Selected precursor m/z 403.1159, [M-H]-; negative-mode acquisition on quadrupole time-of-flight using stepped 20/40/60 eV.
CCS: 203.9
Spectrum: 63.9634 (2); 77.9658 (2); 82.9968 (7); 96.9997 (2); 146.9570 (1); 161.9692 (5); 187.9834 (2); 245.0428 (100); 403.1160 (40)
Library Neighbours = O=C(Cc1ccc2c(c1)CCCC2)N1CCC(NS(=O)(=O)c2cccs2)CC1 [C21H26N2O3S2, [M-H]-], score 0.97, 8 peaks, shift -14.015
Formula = C20H24N2O3S2
Precursor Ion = C20H23N2O3S2-
Fragments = 161.9692 C4H4NO2S2-; 82.9968 C4H3S-
Groups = amide; sulfonamide; benzene ring; piperidine; thiophene
Smiles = O=C(Cc1ccc2c(c1)CCC2)N1CCC(NS(=O)(=O)c2cccs2)CC1
